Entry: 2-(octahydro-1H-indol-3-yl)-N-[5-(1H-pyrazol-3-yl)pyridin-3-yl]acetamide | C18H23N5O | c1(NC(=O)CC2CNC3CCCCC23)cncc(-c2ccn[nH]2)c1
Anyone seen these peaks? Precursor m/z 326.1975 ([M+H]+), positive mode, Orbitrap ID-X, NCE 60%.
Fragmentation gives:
+++ [> 30 %]: 161.0822 [C8H9N4+]
++ [5–30 %]: 187.0616 [C9H7N4O+]	173.0824 [C9H9N4+]	162.0663	144.0558 [C8H6N3+]	133.0761 [C8H9N2+]	107.0855 [C8H11+]	106.0651 [C7H8N+]	95.0855 [C7H11+]	91.0542 [C7H7+]	81.0699 [C6H9+]	79.0542 [C6H7+]	67.0542 [C5H7+]
+ [≤ 5 %]: 297.1714 [C17H21N4O+]	137.0962 [C9H13O+]	134.0601 [C8H8NO+]	132.0683 [C8H8N2+]	93.0699 [C7H9+]	84.0444 [C4H6NO+]	55.0543 [C4H7+]
